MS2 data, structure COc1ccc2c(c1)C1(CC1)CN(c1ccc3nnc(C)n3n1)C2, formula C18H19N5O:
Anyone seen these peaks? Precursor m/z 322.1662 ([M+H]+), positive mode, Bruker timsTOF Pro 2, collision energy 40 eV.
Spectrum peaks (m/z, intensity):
**above 30% of base peak** 322.1670 173.0868 162.0781 135.0672
**5-30%** 188.1079 185.0720 171.0813 161.0921 160.0779 159.0777 158.0733 158.0605 157.0887 156.0816 146.0697 145.0890 144.0815 144.0577 143.0781
CCS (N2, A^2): 181.0
